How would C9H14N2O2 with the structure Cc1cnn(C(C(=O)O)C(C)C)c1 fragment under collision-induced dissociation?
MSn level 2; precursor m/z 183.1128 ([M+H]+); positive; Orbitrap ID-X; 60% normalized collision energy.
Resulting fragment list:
42.0337 7
45.0333 8
53.0384 6 C4H5+
55.0540 100 C4H7+
56.0493 8
59.0489 20 C3H7O+
68.0492 3
81.0444 2 C4H5N2+
83.0601 60 C4H7N2+
95.0601 20 C5H7N2+
109.0757 2 C6H9N2+
137.1071 3 C8H13N2+
